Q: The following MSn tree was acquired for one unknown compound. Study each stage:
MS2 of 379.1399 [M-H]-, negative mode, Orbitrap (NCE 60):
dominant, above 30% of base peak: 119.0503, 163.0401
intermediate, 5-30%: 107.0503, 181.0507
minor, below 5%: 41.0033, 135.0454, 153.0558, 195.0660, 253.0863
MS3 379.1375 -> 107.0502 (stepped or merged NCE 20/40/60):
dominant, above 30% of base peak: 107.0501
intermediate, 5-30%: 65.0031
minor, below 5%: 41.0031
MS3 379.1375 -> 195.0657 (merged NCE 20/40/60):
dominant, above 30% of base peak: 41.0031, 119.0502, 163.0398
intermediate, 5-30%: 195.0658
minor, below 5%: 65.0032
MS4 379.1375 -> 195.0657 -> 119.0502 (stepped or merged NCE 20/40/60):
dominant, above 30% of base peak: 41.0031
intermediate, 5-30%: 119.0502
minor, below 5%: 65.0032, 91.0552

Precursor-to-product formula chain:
C19H23O8- -(C12H16O7)-> C7H7O-
C19H23O8- -(C9H12O4)-> C10H11O4- -(C2H4O3)-> C8H7O-
Formula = C19H24O8
Class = Benzoic acids and derivatives
Smiles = c1(C)c(O)cc(C)c(C(=O)OC)c1OC1C(=O)C(C)=C(O)C(O)C1(C)OC
Name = methyl 2-(4,5-dihydroxy-6-methoxy-3,6-dimethyl-2-oxocyclohex-3-en-1-yl)oxy-4-hydroxy-3,6-dimethylbenzoate
